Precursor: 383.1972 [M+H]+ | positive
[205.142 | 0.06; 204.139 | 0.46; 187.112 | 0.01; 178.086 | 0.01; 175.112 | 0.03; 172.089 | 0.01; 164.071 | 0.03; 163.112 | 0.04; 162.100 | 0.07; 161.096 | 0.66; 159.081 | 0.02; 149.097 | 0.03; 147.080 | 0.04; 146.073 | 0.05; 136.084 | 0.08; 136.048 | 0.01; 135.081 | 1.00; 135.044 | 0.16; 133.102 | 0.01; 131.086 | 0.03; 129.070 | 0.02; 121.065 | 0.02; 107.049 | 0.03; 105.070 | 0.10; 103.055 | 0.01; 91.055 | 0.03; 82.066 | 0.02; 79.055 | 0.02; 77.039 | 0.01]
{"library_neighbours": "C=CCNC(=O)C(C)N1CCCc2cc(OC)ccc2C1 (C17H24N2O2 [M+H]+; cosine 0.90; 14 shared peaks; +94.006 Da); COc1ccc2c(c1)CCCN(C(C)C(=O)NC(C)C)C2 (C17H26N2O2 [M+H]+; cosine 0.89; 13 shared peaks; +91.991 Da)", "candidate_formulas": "C22H26N2O4 (+1.7 ppm), C15H23FN8O3 (+5.8 ppm), C15H31N2O7P (+7.9 ppm), C19H36Cl2OS (+9.2 ppm); 73 CHNOPSFCl formulas within 10 ppm", "formula": "C22H26N2O4", "groups": "carboxylic acid, amide, methoxy, tertiary amine, benzene ring", "smiles": "COc1ccc2c(c1)CCCN(C(C)C(=O)NCc1ccc(C(=O)O)cc1)C2", "instrument": "Bruker timsTOF Pro 2", "collision_energy": "40 eV", "ccs": "196.0"}
